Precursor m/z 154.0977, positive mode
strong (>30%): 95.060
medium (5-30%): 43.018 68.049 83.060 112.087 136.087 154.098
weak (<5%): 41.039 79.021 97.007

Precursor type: [M+H]+. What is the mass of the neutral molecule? 153.0902. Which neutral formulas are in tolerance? C7H11N3O (+1.4 ppm). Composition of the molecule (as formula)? C7H11N3O. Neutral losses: H2O (water) to 136.087, C2H2O (ketene) to 112.087. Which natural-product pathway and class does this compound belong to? Alkaloids / Histidine alkaloids. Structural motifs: amide, imidazole. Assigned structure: CC(=O)NCCc1cnc[nH]1. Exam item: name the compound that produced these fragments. N-Acetylhistamine. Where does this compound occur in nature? Spinacia oleracea, Caenorhabditis elegans. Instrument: Orbitrap ID-X. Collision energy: merged NCE 20/30/60.
